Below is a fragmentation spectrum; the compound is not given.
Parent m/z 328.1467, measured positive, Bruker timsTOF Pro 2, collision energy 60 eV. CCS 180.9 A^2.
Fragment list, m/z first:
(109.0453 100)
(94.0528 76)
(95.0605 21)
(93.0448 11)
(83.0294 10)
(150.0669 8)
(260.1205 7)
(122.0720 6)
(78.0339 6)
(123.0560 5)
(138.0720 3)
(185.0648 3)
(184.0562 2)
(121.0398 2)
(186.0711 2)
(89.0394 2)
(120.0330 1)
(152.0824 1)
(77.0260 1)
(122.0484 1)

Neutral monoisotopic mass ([M+H]+): 328.1467 - 1.0073 = 327.1394 Da
Accurate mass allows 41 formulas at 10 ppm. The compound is C18H18FN3O2 (+3.4 ppm, 11 rings plus double bonds).
Major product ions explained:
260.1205 C14H15FN3O+, loss of C4H4O
138.0720 C8H9FN+, loss of C10H10N2O2
109.0453 C7H6F+, loss of C11H13N3O2; fluorobenzyl
95.0605 C5H7N2+, loss of C13H12FNO2
94.0528 C5H6N2+, loss of C13H13FNO2
93.0448 C5H5N2+, loss of C13H14FNO2
78.0339 C5H4N+, loss of C13H15FN2O2
Note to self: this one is CN(Cc1ccccc1F)C(=O)c1ccnc(NC(=O)C2CC2)c1, C18H18FN3O2.
